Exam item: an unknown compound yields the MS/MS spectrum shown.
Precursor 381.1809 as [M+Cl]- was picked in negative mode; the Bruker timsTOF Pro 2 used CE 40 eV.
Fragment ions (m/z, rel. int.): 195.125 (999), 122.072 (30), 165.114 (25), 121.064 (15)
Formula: C17H26N6O2
Smiles: Cn1nc(C)c(CC(=O)N(C)CC2OCCC2c2nc(C)n[nH]2)c1C
